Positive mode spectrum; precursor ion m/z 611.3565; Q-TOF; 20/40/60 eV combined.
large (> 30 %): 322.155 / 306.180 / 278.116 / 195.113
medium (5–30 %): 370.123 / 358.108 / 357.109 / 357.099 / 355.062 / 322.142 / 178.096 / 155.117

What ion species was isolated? [2M+H]+
Precursor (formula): C32H47N6O6+
Empirical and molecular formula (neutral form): C16H23N3O3
Functional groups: amide, urea, benzene ring
Putative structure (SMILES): CC(=O)Nc1cccc(OCCNC(=O)NC2CCCC2)c1
